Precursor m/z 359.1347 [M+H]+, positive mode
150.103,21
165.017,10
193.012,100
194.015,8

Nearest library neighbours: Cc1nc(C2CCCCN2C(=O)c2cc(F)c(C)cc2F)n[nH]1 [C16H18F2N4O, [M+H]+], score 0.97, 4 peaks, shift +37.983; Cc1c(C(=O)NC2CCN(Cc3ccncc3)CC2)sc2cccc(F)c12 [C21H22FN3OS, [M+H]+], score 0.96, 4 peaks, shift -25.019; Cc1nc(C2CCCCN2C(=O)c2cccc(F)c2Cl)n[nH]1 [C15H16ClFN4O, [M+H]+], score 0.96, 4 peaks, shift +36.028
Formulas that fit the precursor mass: C13H22F3N2O4P (+1.4 ppm), C10H21ClF2N8S (+2.2 ppm), C18H19FN4OS (+3.0 ppm), C12H24F2N4O2S2 (-9.6 ppm); 91 CHNOPSFCl formulas within 10 ppm
Give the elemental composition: C18H19FN4OS
Write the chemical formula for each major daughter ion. 193.012 C10H6FOS+, 165.017 C9H6FS+, 150.103 C8H12N3+
Chemical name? N-{2-ethyl-5H,6H,7H,8H-[1,2,4]triazolo[1,5-a]pyridin-8-yl}-4-fluoro-3-methyl-1-benzothiophene-2-carboxamide
Tentative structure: CCc1nc2n(n1)CCCC2NC(=O)c1sc2cccc(F)c2c1C
MS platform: Bruker timsTOF Pro 2
Collision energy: 40 eV
CCS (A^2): 186.7
